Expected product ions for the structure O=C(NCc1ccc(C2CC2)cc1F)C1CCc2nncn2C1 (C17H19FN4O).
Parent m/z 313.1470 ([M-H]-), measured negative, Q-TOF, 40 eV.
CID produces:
m/z 122.073 (I=100)
m/z 81.034 (I=90)
m/z 94.042 (I=67)
m/z 147.069 (I=47)
m/z 172.078 (I=24)
m/z 120.057 (I=17)
m/z 135.061 (I=14)
m/z 115.055 (I=13)
m/z 171.067 (I=9)
m/z 107.050 (I=7)
m/z 142.066 (I=6)
m/z 82.042 (I=5)
m/z 132.045 (I=3)
m/z 170.060 (I=3)
m/z 150.068 (I=3)
Collision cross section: 183.8
